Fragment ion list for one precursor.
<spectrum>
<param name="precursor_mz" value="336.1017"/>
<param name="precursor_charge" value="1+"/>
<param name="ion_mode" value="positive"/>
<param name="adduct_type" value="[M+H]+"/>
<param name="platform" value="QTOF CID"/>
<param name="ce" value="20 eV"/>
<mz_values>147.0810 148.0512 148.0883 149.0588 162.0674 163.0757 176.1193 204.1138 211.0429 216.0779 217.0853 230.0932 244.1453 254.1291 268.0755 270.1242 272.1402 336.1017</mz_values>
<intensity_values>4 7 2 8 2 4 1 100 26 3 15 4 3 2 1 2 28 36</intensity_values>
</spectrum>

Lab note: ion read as [M+H]+, so M = 336.1017 - 1.0073 = 335.0944 Da.
With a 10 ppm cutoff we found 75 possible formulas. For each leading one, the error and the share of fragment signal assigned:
C15H17N3O4S +1.3 ppm, 100%
C12H18FN3O5S -2.1 ppm, 95%
C10H18ClN7O2S +3.9 ppm, 98%
C9H18N7O3PS +4.4 ppm, 100%
Tie-break: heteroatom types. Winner C15H17N3O4S (+1.3 ppm, RDBE 9); runner-up C9H18N7O3PS needs more element kinds.
Sub-formulas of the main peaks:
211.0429 C10H11O3S+, loss of C5H7N3O
147.0810 C10H11O+, loss of C5H7N3O3S
Pieces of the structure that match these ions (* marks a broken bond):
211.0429 *S(=O)(=O)c1ccc2c(c1)CC(C)(C)O2
147.0810 *c1ccc2c(c1)CC(C)(C)O2
Result: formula C15H17N3O4S, SMILES CC1(C)Cc2cc(S(=O)(=O)Nc3noc(C4CC4)n3)ccc2O1
